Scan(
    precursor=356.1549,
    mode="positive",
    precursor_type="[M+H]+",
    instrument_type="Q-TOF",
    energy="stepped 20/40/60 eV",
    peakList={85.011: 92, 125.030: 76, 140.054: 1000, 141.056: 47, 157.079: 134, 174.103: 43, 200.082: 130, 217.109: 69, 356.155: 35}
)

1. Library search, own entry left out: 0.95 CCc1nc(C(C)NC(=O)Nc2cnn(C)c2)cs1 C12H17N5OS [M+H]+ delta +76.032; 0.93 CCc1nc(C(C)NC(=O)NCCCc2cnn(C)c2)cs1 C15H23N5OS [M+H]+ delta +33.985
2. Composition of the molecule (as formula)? C18H21N5OS
3. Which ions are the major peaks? 217.109 C11H13N4O+, 200.082 C11H10N3O+, 157.079 C7H13N2S+, 140.054 C7H10NS+, 125.030 C6H7NS+
4. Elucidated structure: CCc1nc(C(C)NC(=O)Nc2cnn(-c3ccccc3)c2C)cs1
